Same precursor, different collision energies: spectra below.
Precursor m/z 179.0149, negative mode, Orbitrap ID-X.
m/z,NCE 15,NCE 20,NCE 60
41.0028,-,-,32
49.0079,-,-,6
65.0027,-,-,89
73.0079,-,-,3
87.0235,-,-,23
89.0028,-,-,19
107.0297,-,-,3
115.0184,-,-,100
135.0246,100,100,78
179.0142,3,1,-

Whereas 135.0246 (C8H4FO-) is the most intense fragment under gentle conditions, 115.0184 (C8H3O-) prevails under harsh ones.
ADDUCT	[M-H]-
FRAGMENTS	135.0246 C8H4FO-, 115.0184 C8H3O-, 87.0235 C7H3-
FORMULA	C9H5FO3
SMILES	O=C(O)c1cc2cccc(F)c2o1
